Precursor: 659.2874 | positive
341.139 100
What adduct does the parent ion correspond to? [2M+Na]+. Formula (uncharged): C16H19FN4O2. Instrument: Bruker timsTOF Pro 2. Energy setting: 20 eV. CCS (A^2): 275.2.
